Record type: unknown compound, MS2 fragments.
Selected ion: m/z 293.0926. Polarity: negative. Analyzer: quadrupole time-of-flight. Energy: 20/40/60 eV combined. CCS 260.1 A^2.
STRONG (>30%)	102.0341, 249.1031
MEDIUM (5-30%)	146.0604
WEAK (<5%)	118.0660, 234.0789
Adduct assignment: [M-H]-. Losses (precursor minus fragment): CO2 (carbon dioxide) to 249.1031. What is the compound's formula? C17H14N2O3. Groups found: carboxylic acid, amide, nitrile, benzene ring. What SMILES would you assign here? CC(NC(=O)c1cccc(C#N)c1)(C(=O)O)c1ccccc1.
